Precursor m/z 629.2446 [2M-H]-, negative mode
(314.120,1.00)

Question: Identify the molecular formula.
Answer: C18H18FNO3
Question: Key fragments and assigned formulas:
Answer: 314.120 C18H17FNO3-
Question: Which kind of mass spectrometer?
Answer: Bruker timsTOF Pro 2
Question: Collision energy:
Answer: 20 eV
Question: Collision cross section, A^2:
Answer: 249.7
